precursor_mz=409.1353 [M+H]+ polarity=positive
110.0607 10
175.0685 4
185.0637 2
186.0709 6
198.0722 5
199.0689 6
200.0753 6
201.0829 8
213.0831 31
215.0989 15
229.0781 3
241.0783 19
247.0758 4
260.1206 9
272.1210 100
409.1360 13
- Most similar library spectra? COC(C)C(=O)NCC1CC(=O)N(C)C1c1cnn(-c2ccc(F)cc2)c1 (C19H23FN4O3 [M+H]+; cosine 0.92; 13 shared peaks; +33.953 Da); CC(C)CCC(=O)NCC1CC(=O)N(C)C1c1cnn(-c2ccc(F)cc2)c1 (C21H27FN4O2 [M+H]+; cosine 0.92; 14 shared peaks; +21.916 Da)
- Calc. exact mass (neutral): 408.1268
- State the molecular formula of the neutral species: C18H21FN4O4S
- Main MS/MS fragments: 215.0989 C13H12FN2+; 213.0831 C13H10FN2+; 201.0829 C12H10FN2+; 198.0722 C13H9FN+
- Unsaturation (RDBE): 10
- Structure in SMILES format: CN1C(=O)CC(CNC(=O)CS(C)(=O)=O)C1c1cnn(-c2ccc(F)cc2)c1
- Instrument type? Bruker timsTOF Pro 2
- Which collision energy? stepped 20/40/60 eV
- Collision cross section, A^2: 195.9
